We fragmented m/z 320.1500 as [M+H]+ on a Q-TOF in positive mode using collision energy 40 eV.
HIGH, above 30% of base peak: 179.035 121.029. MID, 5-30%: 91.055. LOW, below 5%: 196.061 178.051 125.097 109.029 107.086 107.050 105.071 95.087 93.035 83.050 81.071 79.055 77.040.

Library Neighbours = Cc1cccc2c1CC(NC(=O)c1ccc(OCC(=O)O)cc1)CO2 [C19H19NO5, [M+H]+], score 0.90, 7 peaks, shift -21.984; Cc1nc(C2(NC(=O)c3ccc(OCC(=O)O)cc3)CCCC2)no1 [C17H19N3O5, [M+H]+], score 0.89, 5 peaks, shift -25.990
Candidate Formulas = C14H22FNO6 (-1.2 ppm), C10H18F5N5O (-1.3 ppm), C17H21NO5 (+2.4 ppm), C8H20F3N7OS (+7.9 ppm); 32 CHNOPSFCl formulas within 10 ppm
Formula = C17H21NO5
Fragments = 179.035 C9H7O4+; 121.029 C7H5O2+; 91.055 C7H7+
Smiles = CC1(NC(=O)c2ccc(OCC(=O)O)cc2)CCOC1C1CC1
